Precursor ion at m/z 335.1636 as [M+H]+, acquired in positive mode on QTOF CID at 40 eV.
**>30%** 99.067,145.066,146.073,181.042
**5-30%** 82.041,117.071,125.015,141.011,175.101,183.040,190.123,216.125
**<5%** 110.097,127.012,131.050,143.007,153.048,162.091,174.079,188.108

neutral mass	334.1560
formula	C17H23ClN4O
fragments	181.042 C10H10ClO+; 145.066 C10H9O+; 125.015 C7H6Cl+; 117.071 C9H9+; 99.067 C3H7N4+
smiles	CC(C)(C)n1cc(CNC2CCCOc3c(Cl)cccc32)nn1
